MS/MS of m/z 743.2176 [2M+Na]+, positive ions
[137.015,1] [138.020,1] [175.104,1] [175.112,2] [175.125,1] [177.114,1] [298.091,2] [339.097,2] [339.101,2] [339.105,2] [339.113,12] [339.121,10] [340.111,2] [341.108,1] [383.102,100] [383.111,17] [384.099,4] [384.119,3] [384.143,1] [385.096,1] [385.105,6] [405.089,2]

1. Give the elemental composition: C18H20N2O4S
2. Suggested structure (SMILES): C(=O)(NCc1nc(C(=O)O)cs1)C1(c2cccc(OC)c2)CCCC1
3. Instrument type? Bruker timsTOF Pro 2
4. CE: 60 eV
5. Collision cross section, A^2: 258.3
